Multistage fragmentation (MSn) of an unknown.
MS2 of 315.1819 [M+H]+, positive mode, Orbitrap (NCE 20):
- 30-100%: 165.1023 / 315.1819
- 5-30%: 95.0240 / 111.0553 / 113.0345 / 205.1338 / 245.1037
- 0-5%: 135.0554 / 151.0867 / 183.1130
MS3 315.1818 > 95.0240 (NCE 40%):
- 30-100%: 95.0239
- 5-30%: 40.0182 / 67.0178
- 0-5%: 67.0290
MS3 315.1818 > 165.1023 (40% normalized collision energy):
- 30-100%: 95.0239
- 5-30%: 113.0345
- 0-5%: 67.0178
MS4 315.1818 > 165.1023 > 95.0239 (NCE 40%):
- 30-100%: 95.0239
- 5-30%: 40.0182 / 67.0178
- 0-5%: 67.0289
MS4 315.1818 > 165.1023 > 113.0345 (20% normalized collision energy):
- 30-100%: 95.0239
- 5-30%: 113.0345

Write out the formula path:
C17H23N4O2+ -(C13H20N2O)-> C4H3N2O+
C17H23N4O2+ -(C8H10N2O)-> C9H13N2O+ -(C5H10)-> C4H3N2O+
Composition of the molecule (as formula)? C17H22N4O2. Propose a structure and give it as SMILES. CCC(CC)n1nccc1C(=O)N1CC(C)Oc2ncccc21.
